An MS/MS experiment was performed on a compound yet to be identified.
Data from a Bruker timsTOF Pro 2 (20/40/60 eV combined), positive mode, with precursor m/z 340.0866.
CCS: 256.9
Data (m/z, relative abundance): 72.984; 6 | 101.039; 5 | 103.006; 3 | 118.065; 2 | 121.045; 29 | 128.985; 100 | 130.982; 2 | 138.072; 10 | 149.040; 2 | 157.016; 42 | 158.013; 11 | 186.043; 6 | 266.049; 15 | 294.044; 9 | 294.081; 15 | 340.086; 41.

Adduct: [M+H]+
Formula: C15H15ClFN3O3
Name: 3-[(4-chloro-1-ethyl-1H-pyrazol-5-yl)formamido]-2-(4-fluorophenyl)propanoic acid
Smiles: CCn1ncc(Cl)c1C(=O)NCC(C(=O)O)c1ccc(F)cc1
